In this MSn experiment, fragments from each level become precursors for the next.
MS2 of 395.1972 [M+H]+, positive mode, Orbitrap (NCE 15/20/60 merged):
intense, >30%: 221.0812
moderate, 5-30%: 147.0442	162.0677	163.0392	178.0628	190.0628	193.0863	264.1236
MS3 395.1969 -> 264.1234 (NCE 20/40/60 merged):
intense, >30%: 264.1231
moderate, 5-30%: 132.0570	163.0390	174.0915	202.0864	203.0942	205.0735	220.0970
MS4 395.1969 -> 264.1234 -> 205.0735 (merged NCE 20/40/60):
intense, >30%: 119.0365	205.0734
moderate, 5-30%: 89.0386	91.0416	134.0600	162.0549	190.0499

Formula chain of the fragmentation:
C23H27N2O4+ -(C9H9N)-> C14H18NO4+ -(C3H7O)-> C11H11NO3+
Determine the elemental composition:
C23H26N2O4
Candidate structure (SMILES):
COc1cc(C=CC(=O)NCCn2c(C)cc3ccccc32)cc(OC)c1OC
Title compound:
TG4-155
